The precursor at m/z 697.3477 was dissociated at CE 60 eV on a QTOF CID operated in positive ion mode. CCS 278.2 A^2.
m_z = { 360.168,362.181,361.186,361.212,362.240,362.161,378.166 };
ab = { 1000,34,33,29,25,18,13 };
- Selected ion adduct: [2M+Na]+
- What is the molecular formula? C20H23N3O2
